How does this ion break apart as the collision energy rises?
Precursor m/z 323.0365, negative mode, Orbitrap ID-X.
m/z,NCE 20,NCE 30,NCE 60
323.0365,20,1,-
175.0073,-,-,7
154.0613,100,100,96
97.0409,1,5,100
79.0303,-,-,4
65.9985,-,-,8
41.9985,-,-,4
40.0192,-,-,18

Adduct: [M-H]-
Fragments: 97.0409 C4H5N2O-
Formula: C13H13ClN4O2S
Smiles: Cn1c(NC(=S)Nc2ccc(Cl)cc2)cc(=O)n(C)c1=O
Name: N-(4-chlorophenyl)-N'-(1,3-dimethyl-2,6-dioxo-1,2,3,6-tetrahydro-4-pyrimidinyl)thiourea
